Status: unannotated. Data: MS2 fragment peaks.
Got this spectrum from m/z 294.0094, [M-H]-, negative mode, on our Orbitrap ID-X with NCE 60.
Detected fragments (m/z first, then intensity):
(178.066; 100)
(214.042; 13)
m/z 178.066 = C13H8N-
Which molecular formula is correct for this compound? C14H11Cl2NO2
Assigned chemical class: Benzenoids > Benzene and substituted derivatives > Halobenzenes
Functional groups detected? carboxylic acid, aniline nitrogen, benzene ring, aryl chloride
Candidate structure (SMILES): O=C(O)Cc1ccccc1Nc1c(Cl)cccc1Cl
Structure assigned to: diclofenac
